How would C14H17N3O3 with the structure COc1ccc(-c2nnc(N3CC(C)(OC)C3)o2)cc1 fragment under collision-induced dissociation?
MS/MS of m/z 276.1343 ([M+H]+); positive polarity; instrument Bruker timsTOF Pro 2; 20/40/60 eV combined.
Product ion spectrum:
[276.135,100] (C14H18N3O3+)
[244.109,12] (C13H14N3O2+)
[215.069,3]
[204.077,20] (C10H10N3O2+)
[192.077,12] (C9H10N3O2+)
[176.082,4] (C9H10N3O+)
[175.051,18] (C9H7N2O2+)
[161.071,24]
[148.063,4] (C8H8N2O+)
[147.057,3] (C8H7N2O+)
[135.044,11]
[133.052,70]
[107.050,4] (C7H7O+)
[103.042,14]
[92.026,4] (C4H2N3+)
[90.034,6]
[85.065,28] (C5H9O+)
[77.039,10] (C6H5+)
